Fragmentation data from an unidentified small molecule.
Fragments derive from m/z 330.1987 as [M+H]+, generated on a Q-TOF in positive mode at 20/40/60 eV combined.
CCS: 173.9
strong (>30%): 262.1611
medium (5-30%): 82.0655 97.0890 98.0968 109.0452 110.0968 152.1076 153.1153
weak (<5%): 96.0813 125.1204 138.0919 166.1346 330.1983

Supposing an [M+H]+ ion, M works out to 330.1987 - 1.0073 = 329.1914 Da.
Within 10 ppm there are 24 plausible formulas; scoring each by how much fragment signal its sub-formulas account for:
C16H25F2N3O2 -0.2 ppm, 46%
C19H24FN3O +3.3 ppm, 100%
C9H22F3N9O +4.5 ppm, 87%
Most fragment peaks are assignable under C19H24FN3O, so it is kept (+3.3 ppm, RDBE 9).
The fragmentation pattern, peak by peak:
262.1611 C16H21FNO+, loss of C3H4N2
153.1153 C9H15NO+, loss of C10H10FN2
109.0452 C7H6F+, loss of C12H19N3O; fluorobenzyl
98.0968 C6H12N+, loss of C13H13FN2O
97.0890 C6H11N+, loss of C13H14FN2O
Assigned: 3-(3-fluorophenyl)-2-methyl-1-{2-[(1H-pyrazol-1-yl)methyl]piperidin-1-yl}propan-1-one / C19H24FN3O / C1CCN(C(=O)C(C)Cc2cccc(F)c2)C(Cn2cccn2)C1
